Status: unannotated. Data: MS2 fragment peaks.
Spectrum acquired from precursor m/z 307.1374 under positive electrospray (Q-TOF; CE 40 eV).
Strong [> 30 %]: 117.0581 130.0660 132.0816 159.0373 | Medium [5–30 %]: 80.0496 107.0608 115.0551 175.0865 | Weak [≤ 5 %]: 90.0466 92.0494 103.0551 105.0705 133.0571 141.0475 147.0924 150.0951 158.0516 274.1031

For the [M+H]+ case the neutral comes to 307.1374 - 1.0073 = 306.1301 Da.
The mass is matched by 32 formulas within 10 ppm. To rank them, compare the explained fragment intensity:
C15H16F2N4O +3.0 ppm, 100%
C10H14N10O2 0.0 ppm, 99%
C12H17F3N4O2 -0.8 ppm, 98%
C15H16F2N4O accounts for m/z 141.0475 as C6H6FN2O+, something the runner-up C10H14N10O2 cannot do.
C15H16F2N4O is favoured by the fragmentation data (+3.0 ppm; RDBE 9).
The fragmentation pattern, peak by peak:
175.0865 C10H11N2O+, loss of C5H6F2N2
159.0373 C6H5F2N2O+, loss of C9H12N2
107.0608 C6H7N2+, loss of C9H10F2N2O
80.0496 C5H6N+, loss of C10H11F2N3O
Fragment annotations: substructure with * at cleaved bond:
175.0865 *C(=O)NC(c1cccnc1)C1CC1
159.0373 *C(=O)c1cc(C(F)F)n(C)n1
107.0608 *NC(*)c1cccnc1
80.0496 *c1cccnc1
The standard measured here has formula C15H16F2N4O and structure n1c(C(=O)NC(c2cccnc2)C2CC2)cc(C(F)F)n1C.
